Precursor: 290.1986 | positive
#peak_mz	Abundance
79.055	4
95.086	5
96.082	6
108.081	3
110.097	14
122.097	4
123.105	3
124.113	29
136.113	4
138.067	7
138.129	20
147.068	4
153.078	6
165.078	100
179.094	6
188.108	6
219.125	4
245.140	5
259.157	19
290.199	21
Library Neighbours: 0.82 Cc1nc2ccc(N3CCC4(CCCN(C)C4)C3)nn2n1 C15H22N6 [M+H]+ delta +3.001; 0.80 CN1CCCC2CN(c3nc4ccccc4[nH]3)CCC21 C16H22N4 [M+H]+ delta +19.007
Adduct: [M+H]+
Candidate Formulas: C13H28N3O2P (-2.0 ppm), C14H28ClN3O (-2.7 ppm), C15H23N5O (+3.7 ppm), C15H31NS2 (+5.3 ppm), C14H27NO5 (+8.3 ppm); 8 CHNOPSFCl formulas within 10 ppm
Formula: C15H23N5O
Groups: amide; tertiary amine; piperidine; pyrrolidine
Smiles: CNC(=O)c1ccc(N2CCC3(CCCN(C)C3)C2)nn1
Instrument: Bruker timsTOF Pro 2
Collision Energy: 40 eV
